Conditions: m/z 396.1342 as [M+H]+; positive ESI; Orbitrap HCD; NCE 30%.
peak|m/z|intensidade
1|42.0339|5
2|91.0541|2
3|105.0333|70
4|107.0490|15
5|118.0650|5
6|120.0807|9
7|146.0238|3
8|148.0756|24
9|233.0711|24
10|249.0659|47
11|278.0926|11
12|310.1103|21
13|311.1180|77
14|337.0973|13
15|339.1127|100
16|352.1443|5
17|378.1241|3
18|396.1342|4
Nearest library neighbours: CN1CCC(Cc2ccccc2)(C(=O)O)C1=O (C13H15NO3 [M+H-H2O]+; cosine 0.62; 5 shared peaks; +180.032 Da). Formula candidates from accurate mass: C24H17N3O3 (-0.2 ppm), C12H24ClF2N3O7 (-0.4 ppm), C16H19ClFN7O2 (-0.9 ppm), C18H31Cl2NS2 (-1.5 ppm), C11H16F3N9O4 (-2.1 ppm); 77 CHNOPSFCl formulas within 5 ppm. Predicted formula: C24H17N3O3. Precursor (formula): C24H18N3O3+. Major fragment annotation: 339.1127 C22H15N2O2+; 311.1180 C21H15N2O+; 310.1103 C21H14N2O+; 249.0659 C15H9N2O2+; 233.0711 C15H9N2O+; 148.0756 C9H10NO+; 107.0490 C7H7O+; 105.0333 C7H5O+. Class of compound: Organoheterocyclic compounds > Pyrimidodiazepines. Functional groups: lactam; benzene ring; pyrimidine; epoxide. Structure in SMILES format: CN1C(=O)c2ccccc2-n2c(nc3ccccc3c2=O)C12OC2c1ccccc1.
